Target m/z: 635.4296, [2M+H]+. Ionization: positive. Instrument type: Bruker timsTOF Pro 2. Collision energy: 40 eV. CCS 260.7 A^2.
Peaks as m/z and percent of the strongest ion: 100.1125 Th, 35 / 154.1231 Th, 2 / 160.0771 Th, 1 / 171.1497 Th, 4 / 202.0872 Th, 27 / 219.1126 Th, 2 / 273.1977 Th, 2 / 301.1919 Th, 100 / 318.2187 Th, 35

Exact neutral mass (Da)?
317.2103
Give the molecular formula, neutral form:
C18H27N3O2
Major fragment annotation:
318.2187 C18H28N3O2+; 301.1919 C18H25N2O2+; 202.0872 C12H12NO2+; 171.1497 C9H19N2O+; 100.1125 C6H14N+
Tentative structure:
CC1CCCN(C(=O)CCNC(=O)C(C)(N)c2ccccc2)C1
